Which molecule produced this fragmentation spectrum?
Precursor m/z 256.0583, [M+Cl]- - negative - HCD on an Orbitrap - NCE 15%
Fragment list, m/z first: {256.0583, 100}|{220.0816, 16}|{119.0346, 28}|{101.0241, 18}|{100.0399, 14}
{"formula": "C8H15NO6", "smiles": "CC(=O)NC1C(O)OC(CO)C(O)C1O"}
